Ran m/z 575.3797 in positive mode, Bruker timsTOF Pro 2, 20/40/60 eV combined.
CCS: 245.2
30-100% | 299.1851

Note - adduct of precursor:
[2M+Na]+
Which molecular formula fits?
C15H24N4O
